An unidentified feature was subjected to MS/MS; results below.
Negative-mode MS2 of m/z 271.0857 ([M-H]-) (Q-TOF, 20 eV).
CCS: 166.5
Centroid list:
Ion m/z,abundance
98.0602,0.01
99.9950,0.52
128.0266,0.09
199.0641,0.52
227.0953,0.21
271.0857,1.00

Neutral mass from [M-H]-: 271.0857 + 1.0073 = 272.0930 Da.
Filtering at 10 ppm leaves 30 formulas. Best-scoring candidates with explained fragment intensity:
C12H17ClN2O3 +0.8 ppm, 100%
C11H17N2O4P +1.4 ppm, 100%
C10H13FN4O4 +3.3 ppm, 100%
C6H18ClN6O2P +4.6 ppm, 100%
C13H12N4O3 +7.5 ppm, 100%
The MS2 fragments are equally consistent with C12H17ClN2O3 and with C13H12N4O3; C12H17ClN2O3 is the formula (+0.8 ppm, RDBE 5).
Peak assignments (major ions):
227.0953 C11H16ClN2O-, loss of carbon dioxide (CO2)
199.0641 C9H12ClN2O-, loss of C3H4O2
128.0266 C6H7ClN-, loss of C6H9NO3
99.9950 C4H3ClN-, loss of C8H13NO3
Annotated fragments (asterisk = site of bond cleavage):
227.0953 *C(NC(=O)c1cc(Cl)cn1CC)C(C)C
199.0641 *C(NC(=O)c1cc(Cl)cn1*)C(C)C
128.0266 *c1cc(Cl)cn1CC
99.9950 *c1cc(Cl)cn1*
We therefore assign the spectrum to CCn1cc(Cl)cc1C(=O)NC(C(=O)O)C(C)C, a compound of formula C12H17ClN2O3.
